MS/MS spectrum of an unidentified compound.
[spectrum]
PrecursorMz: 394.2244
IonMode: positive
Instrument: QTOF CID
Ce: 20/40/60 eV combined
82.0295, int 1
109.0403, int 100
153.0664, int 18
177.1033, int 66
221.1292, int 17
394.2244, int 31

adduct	[M+H]+
formula	C22H27N5O2
smiles	Cc1ccccc1-c1cc(NC(=O)c2cnn(C3CCCC3)c2C)n(CCO)n1
name	1-cyclopentyl-N-[1-(2-hydroxyethyl)-3-(2-methylphenyl)-1H-pyrazol-5-yl]-5-methyl-1H-pyrazole-4-carboxamide
